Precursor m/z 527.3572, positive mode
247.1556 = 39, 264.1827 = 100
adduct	[2M+H]+
formula	C13H21N5O
groups	amide, primary amine
smiles	CCn1ncc(CNC(=O)C2CC3CC(N)C3C2)n1
instrument	Bruker timsTOF Pro 2
collision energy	20 eV
ccs	233.6
